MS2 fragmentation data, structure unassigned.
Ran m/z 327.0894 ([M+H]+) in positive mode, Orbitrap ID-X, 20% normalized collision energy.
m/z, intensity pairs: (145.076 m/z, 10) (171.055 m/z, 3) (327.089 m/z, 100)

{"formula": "C18H15ClN2O2", "name": "2-(5-chloro-2-methoxyphenyl)-N-(isoquinolin-4-yl)acetamide", "smiles": "COc1ccc(Cl)cc1CC(=O)Nc1cncc2ccccc12"}
